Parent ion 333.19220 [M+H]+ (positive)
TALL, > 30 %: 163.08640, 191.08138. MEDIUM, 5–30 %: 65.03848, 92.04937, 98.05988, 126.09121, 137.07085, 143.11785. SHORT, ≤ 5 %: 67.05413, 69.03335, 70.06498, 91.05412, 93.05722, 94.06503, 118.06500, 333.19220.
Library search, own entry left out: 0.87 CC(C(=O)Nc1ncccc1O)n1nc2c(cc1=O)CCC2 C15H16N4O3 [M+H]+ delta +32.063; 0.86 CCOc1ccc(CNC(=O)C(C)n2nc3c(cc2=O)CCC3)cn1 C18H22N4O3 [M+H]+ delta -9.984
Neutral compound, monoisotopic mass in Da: 332.1848
Candidate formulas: C17H24N4O3 (+0.2 ppm), C14H28ClF3N2O (+2.1 ppm), C15H29N2O4P (-4.7 ppm); 15 CHNOPSFCl formulas within 5 ppm
Which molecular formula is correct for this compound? C17H24N4O3
Proposed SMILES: CC(C(=O)NCCCN1CCCC1=O)n1nc2c(cc1=O)CCC2
Instrument: Orbitrap ID-X, MSn scans merged into one pseudo-MS2
Which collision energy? stepped or merged NCE 15/20/40/60
